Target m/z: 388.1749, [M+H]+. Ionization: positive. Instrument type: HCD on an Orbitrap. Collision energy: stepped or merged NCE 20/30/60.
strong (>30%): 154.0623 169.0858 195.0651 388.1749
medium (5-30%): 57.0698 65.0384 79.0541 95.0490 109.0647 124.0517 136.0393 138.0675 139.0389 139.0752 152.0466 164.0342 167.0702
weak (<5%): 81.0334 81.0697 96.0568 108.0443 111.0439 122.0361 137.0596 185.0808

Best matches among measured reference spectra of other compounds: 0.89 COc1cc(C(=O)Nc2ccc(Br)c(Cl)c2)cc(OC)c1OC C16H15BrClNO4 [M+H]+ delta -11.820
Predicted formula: C21H25NO6
Annotated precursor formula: C21H26NO6+
Peak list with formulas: 195.0651 C10H11O4+, 169.0858 C9H13O3+, 154.0623 C8H10O3+
Best-matching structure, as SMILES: COc1cc(C(=O)Nc2ccc(C(=O)OCC(C)C)cc2)cc(OC)c1OC
